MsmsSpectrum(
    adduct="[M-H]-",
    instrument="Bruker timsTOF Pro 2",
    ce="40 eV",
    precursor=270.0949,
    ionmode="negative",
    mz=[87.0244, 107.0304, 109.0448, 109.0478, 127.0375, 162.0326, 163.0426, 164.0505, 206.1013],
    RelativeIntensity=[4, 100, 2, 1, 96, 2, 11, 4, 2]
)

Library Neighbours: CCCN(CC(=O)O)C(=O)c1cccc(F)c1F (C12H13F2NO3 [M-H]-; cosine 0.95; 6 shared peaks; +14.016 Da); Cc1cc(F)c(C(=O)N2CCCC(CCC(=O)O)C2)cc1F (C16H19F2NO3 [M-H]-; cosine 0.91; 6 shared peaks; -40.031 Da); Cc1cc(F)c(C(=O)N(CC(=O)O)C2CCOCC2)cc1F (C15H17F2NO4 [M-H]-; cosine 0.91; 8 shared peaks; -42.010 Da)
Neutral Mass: 271.1020
Formula: C13H15F2NO3
Rdbe: 6
Groups: carboxylic acid; amide; benzene ring; aryl fluoride
Smiles: CCCN(CC(=O)O)C(=O)c1cc(F)c(C)cc1F
